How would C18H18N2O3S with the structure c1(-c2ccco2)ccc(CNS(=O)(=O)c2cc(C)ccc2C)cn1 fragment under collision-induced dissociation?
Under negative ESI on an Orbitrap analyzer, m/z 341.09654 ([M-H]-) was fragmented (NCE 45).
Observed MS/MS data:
LARGE (30-100%): 169.03201 [C8H9O2S-], 64.96965 [HO2S-], 63.96190 [O2S-], 144.04478 [C9H6NO-]
MEDIUM (5-30%): 341.09448 [C18H17N2O3S-], 105.07040 [C8H9-]
